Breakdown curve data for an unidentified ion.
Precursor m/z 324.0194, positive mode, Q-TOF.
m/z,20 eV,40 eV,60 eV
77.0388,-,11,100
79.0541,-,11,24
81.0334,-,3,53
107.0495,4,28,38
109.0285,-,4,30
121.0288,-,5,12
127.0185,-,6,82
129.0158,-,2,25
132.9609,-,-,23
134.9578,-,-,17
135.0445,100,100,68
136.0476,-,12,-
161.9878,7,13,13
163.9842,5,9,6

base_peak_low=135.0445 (C8H7O2+); base_peak_high=77.0388 (C6H5+)
Question: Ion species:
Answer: [M+H]+
Question: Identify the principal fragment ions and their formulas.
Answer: 161.9878 C6H6Cl2N+; 135.0445 C8H7O2+; 127.0185 C9H3O+; 121.0288 C7H5O2+; 109.0285 C6H5O2+; 107.0495 C7H7O+; 81.0334 C5H5O+; 79.0541 C6H7+
Question: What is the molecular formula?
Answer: C15H11Cl2NO3
Question: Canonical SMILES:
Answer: O=C(Nc1cccc(Cl)c1Cl)C1COc2ccccc2O1
